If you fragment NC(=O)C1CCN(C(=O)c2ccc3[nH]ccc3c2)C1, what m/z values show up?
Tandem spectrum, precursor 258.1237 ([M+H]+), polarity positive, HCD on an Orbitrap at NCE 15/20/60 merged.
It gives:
(144.044,999); (134.060,330); (144.055,229); (258.124,134); (116.049,73); (89.038,22)
